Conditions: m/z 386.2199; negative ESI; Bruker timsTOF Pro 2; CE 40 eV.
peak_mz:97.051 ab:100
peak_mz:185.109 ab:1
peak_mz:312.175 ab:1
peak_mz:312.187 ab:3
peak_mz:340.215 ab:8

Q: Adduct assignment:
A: [M+HCOO]-
Q: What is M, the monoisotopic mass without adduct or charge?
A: 341.2216
Q: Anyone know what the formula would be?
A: C19H27N5O
Q: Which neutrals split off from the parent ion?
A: CH2O2 (formic acid from the adduct) to 340.215
Q: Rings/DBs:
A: 9
Q: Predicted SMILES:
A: CCn1cnnc1CNC(=O)NCC1CCC(c2ccccc2)CC1
